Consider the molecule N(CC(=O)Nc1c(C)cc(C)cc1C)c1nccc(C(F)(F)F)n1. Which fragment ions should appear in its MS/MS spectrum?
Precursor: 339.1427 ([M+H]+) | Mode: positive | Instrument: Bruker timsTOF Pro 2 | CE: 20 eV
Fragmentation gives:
136.1131 9
176.0438 100
204.0384 47
339.1435 8
